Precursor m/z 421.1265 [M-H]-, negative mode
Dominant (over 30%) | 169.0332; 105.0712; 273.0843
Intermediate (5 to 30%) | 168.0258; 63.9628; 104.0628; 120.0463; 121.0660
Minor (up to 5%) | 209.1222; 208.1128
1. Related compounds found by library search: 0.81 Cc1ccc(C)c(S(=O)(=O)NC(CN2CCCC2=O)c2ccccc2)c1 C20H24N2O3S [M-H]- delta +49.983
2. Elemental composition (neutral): C20H26N2O4S2
3. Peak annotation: 169.0332 C8H9O2S-, 168.0258 C8H8O2S-, 105.0712 C8H9-, 104.0628 C8H8-, 63.9628 O2S-
4. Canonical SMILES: Cc1ccc(S(=O)(=O)Nc2cc(S(=O)(=O)N3CCCCC3)ccc2C)c(C)c1
5. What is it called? 2,4-dimethyl-N-[2-methyl-5-(piperidine-1-sulfonyl)phenyl]benzene-1-sulfonamide
6. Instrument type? Bruker timsTOF Pro 2
7. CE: 60 eV
8. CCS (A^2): 195.1
